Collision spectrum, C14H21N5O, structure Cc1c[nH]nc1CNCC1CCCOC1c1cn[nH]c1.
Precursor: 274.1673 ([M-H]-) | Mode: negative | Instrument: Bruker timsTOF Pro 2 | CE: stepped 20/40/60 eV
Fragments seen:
95.062 5 C5H7N2-
106.054 11 C6H6N2-
110.072 29 C5H8N3-
135.080 7
151.087 29 C8H11N2O-
162.104 11 C9H12N3-
163.088 10 C9H11N2O-
180.114 71 C9H14N3O-
194.128 14
244.160 8 C13H18N5-
274.168 100 C14H20N5O-
Collision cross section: 167.1
